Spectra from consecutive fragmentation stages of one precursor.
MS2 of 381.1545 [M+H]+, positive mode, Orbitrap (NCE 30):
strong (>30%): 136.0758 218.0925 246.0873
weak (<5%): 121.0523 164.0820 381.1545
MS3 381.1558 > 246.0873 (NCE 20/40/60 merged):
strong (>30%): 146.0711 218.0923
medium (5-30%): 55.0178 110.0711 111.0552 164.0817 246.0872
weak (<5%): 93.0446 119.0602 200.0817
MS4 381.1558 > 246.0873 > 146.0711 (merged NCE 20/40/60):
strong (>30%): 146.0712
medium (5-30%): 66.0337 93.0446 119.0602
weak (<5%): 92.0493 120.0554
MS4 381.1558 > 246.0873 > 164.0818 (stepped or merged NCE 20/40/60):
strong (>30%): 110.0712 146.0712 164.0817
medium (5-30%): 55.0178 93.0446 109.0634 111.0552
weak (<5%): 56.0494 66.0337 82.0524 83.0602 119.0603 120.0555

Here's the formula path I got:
C20H21N4O4+ -(C8H9NO)-> C12H12N3O3+ -(C4H4O3)-> C8H8N3+
C20H21N4O4+ -(C8H9NO)-> C12H12N3O3+ -(C4H2O2)-> C8H10N3O+
Neutral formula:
C20H20N4O4
Which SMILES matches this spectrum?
COc1ccccc1N1CC(C(=O)N2CCC(=O)Nc3ccncc32)CC1=O
